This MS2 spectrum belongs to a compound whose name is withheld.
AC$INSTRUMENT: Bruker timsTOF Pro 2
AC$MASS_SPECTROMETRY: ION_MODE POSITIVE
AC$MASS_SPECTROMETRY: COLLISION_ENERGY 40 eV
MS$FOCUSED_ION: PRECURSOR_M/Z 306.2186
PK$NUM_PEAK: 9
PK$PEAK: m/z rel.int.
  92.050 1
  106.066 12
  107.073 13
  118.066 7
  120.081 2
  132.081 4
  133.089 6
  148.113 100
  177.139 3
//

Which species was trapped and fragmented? [M+H]+. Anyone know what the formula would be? C17H27N3O2. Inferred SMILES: Cc1cccnc1C(NCC(=O)NC1CCOCC1)C(C)C.
